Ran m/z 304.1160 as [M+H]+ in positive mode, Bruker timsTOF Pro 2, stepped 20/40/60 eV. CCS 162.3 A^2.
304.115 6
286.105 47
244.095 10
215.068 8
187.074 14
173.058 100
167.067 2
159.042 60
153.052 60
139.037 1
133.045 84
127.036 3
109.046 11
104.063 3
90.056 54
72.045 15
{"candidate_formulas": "C9H22FN3O3S2 (+0.2 ppm), C14H16F3NO3 (+1.6 ppm), C9H17ClF3N5O (+4.5 ppm); 43 CHNOPSFCl formulas within 10 ppm", "formula": "C14H16F3NO3", "fragments": "286.105 C14H15F3NO2+; 173.058 C9H8F3+; 159.042 C8H6F3+; 90.056 C3H8NO2+; 72.045 C3H6NO+", "smiles": "CC(CC(=O)NCCC(=O)O)c1ccc(C(F)(F)F)cc1"}
